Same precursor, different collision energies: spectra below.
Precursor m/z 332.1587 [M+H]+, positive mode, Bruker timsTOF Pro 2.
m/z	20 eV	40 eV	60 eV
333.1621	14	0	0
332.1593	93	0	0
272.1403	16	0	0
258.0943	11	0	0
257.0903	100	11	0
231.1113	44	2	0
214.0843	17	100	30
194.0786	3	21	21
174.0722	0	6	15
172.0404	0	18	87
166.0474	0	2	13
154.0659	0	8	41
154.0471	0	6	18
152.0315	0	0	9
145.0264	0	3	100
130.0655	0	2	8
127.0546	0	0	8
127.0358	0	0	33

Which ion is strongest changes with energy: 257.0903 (C12H12F3N2O+) at the low end, 145.0264 (C7H4F3+) at the high end.
{"fragments": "272.1403 C15H18N3O2+; 257.0903 C12H12F3N2O+; 231.1113 C11H14F3N2+; 214.0843 C11H11F3N+; 145.0264 C7H4F3+; 127.0358 C7H5F2+", "formula": "C15H20F3N3O2", "smiles": "CC(O)CNC(=O)NC1CCN(c2ccccc2C(F)(F)F)C1", "name": "3-[(2R)-2-hydroxypropyl]-1-{1-[2-(trifluoromethyl)phenyl]pyrrolidin-3-yl}urea"}
